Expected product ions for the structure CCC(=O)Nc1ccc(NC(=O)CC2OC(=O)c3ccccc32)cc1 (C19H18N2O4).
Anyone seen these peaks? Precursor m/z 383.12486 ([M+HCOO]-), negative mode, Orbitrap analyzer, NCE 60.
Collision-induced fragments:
41.00279;5 (C2HO-)
44.99772;22 (CHO2-)
67.02962;12
106.05298;7 (C6H6N2-)
133.04002;8 (C7H5N2O-)
147.04457;100 (C9H7O2-)
163.08705;23 (C9H11N2O-)
189.06635;13 (C10H9N2O2-)
192.08102;11 (C14H10N-)
195.09238;13
248.10822;11
251.11864;24 (C16H15N2O-)
